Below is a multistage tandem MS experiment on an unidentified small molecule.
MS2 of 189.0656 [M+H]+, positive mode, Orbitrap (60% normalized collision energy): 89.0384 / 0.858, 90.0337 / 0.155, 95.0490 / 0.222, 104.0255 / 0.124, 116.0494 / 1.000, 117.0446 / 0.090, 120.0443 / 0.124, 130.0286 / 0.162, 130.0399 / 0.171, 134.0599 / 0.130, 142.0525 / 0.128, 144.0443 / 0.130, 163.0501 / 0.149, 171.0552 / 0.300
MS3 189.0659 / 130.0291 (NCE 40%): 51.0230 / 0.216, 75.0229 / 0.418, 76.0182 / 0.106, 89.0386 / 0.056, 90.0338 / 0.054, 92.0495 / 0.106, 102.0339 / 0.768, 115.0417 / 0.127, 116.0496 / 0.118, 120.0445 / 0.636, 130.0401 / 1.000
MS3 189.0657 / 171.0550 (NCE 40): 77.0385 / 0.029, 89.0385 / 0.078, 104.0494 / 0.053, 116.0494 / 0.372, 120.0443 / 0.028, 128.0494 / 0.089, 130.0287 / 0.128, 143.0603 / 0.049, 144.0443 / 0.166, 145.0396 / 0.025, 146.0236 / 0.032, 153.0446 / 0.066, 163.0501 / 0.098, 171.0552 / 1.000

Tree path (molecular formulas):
C10H9N2O2+, minus C2H5NO gives C8H4NO+
C10H9N2O2+, minus H2O gives C10H7N2O+
Formula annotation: C10H8N2O2
Assigned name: 2-(1H-pyrazol-1-yl)benzoic acid
What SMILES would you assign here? O=C(O)c1ccccc1-n1cccn1
